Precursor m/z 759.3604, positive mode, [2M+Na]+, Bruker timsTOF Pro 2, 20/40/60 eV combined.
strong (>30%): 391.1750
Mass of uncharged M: 368.1848
Proposed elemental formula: C20H24N4O3
What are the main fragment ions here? 391.1750 C20H24N4NaO3+
How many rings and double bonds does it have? 11
